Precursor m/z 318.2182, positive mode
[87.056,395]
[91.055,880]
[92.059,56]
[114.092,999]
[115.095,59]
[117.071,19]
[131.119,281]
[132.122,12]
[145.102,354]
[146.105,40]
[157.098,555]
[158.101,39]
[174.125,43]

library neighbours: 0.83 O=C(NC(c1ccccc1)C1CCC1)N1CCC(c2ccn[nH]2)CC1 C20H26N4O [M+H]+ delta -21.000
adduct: [M+H]+
formula: C18H27N3O2
precursor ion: C18H28N3O2+
diagnostic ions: 91.055 = benzyl/tropylium
smiles: CC(C)C(=O)NCCNC(=O)NC(c1ccccc1)C1CCC1
instrument: Bruker timsTOF Pro 2
collision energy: stepped 20/40/60 eV
ccs: 267.9
